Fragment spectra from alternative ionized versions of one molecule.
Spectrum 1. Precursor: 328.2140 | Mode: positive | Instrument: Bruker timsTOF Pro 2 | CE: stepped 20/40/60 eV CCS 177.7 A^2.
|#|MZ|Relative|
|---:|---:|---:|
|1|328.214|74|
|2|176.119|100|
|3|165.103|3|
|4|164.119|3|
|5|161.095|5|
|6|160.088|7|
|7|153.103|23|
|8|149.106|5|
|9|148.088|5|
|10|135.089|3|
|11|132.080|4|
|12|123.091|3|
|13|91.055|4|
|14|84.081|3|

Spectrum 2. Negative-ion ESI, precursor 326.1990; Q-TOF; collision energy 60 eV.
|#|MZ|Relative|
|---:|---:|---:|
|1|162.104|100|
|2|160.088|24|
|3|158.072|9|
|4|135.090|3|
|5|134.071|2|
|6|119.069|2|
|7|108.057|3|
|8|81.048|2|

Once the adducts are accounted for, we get 327.2067 from 328.2140 as [M+H]+; 327.2063 from 326.1990 as [M-H]-.
{"formula": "C18H25N5O", "fragments": "from the [M-H]- precursor, 162.104 C9H12N3-, 160.088 C9H10N3-, 158.072 C9H8N3-", "smiles": "Cn1nccc1C1OCCC1CNc1ncnc2c1CCCCC2"}
